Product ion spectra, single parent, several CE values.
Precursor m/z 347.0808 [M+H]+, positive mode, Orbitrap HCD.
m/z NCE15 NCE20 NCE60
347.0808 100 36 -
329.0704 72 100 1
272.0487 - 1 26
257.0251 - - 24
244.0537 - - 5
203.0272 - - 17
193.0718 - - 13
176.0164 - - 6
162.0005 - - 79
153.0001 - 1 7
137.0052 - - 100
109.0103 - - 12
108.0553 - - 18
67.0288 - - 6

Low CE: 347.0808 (C15H15N4O4S+) most intense. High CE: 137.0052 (C7H5OS+) most intense.
1. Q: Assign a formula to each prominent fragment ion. 329.0704 C15H13N4O3S+; 272.0487 C13H10N3O2S+; 193.0718 C8H9N4O2+; 137.0052 C7H5OS+; 109.0103 C6H5S+
2. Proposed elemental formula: C15H14N4O4S
3. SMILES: Cn1c(=O)n(C)c(=O)c2nc(Sc3ccccc3C(=O)O)n(C)c21
